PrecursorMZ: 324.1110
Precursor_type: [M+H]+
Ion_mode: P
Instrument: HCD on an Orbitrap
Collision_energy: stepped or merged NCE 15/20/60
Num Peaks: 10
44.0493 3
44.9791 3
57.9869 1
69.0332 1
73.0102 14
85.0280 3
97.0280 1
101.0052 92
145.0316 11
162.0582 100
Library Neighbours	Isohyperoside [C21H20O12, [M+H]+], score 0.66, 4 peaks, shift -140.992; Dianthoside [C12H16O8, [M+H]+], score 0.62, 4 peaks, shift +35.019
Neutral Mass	323.1039
Formula	C12H21NO7S
Fragments	162.0582 C6H12NO2S+, 145.0316 C6H9O2S+, 101.0052 C4H5OS+, 73.0102 C3H5S+, 44.0493 C2H6N+
Rdbe	3
Class	Fatty Acyls
Name	Entadamide-a-beta-d-glucopyranoside
Smiles	CSC=CC(=O)NCCOC1OC(CO)C(O)C(O)C1O
Reported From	Entada rheedei, Entada phaseoloides
